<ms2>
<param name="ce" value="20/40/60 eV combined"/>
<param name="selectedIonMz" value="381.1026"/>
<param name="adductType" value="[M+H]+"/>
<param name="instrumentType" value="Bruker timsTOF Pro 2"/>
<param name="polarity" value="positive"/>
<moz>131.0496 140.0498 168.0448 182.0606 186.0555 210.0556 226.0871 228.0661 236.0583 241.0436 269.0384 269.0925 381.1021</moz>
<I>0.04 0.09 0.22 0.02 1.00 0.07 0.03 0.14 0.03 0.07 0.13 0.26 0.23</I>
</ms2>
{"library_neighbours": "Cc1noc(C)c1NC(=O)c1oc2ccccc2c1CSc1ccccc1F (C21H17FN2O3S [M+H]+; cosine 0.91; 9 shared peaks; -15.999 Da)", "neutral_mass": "380.0943", "formula": "C19H16N4O3S", "precursor_ion": "C19H17N4O3S+", "smiles": "Cc1onc(C)c1NC(=O)c1oc2ccccc2c1CSc1ncccn1"}
